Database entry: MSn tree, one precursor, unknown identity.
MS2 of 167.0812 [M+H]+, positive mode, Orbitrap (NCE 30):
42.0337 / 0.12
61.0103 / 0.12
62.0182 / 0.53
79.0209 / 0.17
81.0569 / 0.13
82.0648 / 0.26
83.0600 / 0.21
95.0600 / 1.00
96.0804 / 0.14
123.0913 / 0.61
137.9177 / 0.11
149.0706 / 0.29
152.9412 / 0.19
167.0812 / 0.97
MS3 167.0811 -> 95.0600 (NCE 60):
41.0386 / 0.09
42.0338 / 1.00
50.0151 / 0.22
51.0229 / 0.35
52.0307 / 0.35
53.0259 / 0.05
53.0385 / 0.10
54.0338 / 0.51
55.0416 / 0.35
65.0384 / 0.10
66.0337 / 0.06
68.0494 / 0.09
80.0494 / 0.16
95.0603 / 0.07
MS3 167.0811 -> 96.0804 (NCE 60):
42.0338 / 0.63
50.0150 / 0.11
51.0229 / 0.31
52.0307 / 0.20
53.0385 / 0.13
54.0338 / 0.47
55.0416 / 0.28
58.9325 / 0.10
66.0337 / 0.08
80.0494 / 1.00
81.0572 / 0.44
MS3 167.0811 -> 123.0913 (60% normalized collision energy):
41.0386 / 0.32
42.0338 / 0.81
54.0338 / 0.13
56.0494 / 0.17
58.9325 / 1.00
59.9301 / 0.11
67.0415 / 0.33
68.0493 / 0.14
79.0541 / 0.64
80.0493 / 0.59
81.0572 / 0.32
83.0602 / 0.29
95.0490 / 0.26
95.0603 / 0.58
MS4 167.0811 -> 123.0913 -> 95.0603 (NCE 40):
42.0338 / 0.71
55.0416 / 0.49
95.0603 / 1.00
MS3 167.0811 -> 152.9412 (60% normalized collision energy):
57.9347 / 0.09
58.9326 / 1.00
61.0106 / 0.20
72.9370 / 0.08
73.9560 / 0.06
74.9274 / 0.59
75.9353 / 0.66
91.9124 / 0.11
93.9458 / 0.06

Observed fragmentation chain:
C8H11N2O2+ -(C3H4O2)-> C5H7N2+
C8H11N2O2+ -(CO2)-> C7H11N2+ -(C2H4)-> C5H7N2+
FORMULA: C8H10N2O2
SMILES: Cn1ncc(C(=O)O)c1C1CC1
